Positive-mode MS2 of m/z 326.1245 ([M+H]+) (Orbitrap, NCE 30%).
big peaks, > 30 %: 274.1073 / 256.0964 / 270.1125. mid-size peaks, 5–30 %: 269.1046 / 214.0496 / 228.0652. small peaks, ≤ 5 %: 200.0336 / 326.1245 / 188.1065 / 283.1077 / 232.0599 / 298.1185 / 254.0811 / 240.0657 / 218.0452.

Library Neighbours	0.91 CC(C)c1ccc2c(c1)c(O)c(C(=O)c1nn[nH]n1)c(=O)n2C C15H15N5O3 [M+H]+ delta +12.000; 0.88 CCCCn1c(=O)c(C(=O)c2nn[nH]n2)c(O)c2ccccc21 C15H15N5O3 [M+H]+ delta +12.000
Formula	C16H15N5O3
Groups	ketone, benzene ring, pyridine
Name	6-hydroxy-1,1,2-trimethyl-5-(1H-tetraazol-5-ylcarbonyl)-1,2-dihydro-4H-pyrrolo[3,2,1-ij]quinolin-4-one
Smiles	c1(=O)c(C(=O)c2nn[nH]n2)c(O)c2cccc3c2n1C(C)C3(C)C
